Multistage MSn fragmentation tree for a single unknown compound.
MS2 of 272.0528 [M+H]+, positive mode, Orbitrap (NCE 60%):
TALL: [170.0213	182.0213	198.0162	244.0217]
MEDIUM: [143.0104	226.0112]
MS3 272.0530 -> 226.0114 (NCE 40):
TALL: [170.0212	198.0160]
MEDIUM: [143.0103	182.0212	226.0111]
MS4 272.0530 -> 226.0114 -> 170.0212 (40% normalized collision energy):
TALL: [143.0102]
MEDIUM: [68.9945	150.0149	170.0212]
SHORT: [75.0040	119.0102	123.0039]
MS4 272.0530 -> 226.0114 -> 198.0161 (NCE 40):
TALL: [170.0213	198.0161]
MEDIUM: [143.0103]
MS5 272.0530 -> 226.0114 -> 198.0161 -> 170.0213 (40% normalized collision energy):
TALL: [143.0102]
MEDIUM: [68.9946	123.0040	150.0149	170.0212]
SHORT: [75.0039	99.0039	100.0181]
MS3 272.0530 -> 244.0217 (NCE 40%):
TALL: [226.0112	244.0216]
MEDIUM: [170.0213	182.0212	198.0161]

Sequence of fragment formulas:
C12H9F3NO3+ -(C2H6O)-> C10H3F3NO2+ -(C2O2)-> C8H3F3N+
C12H9F3NO3+ -(C2H6O)-> C10H3F3NO2+ -(CO)-> C9H3F3NO+ -(CO)-> C8H3F3N+
C12H9F3NO3+ -(C2H4)-> C10H5F3NO3+
Molecular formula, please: C12H8F3NO3
What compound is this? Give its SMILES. c1c(F)c(F)c(F)c2[nH]cc(C(=O)OCC)c(=O)c12
